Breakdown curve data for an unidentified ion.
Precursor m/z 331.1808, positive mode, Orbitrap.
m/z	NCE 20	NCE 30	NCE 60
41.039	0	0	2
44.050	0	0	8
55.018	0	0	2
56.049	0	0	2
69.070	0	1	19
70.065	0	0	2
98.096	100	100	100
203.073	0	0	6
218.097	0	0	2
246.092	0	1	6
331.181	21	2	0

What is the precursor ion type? [M+H]+. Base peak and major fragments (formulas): 98.096 C6H12N+, 69.070 C5H9+. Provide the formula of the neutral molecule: C22H22N2O. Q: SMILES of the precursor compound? c1(CCN2CCCC2C)cc2cc(-c3ccc(C#N)cc3)ccc2o1.
